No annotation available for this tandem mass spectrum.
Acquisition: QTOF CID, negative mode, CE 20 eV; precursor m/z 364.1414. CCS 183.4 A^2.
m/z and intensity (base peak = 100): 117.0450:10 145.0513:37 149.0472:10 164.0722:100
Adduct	[M-H]-
Precursor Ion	C19H18N5O3-
Formula	C19H19N5O3
Rdbe	13
Smiles	c1cc(OC)cc2c1OCCN2C(=O)C(C)n1nnc(-c2ccccc2)n1
